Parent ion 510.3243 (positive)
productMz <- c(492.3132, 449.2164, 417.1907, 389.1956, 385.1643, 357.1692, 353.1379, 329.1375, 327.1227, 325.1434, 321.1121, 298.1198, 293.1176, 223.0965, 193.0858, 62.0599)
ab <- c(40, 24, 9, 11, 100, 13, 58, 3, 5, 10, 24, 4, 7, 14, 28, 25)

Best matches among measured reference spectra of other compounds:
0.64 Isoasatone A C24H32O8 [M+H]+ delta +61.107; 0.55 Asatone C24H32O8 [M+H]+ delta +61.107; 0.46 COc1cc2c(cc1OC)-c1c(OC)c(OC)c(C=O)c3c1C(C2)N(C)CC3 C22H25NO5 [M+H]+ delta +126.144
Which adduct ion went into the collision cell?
[M+H-H2O]+
What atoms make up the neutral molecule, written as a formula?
C28H49NO6S
Which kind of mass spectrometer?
Orbitrap ID-X
CE:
NCE 15%
